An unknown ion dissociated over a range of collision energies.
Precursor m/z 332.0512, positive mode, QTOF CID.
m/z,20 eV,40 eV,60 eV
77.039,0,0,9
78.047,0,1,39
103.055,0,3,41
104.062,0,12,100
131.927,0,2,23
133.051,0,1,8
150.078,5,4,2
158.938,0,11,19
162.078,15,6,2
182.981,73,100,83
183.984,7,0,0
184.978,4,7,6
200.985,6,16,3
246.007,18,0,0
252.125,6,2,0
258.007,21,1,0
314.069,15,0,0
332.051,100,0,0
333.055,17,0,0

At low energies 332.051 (C14H15BrN5+) dominates the spectrum; 104.062 (C8H8+) does so at high energies.
{"adduct": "[M+H]+", "fragments": "182.981 C8H8Br+; 162.078 C7H8N5+; 104.062 C8H8+; 103.055 C8H7+", "formula": "C14H14BrN5", "smiles": "Cc1cc(Br)ccc1CNc1ncnc2c1ncn2C"}
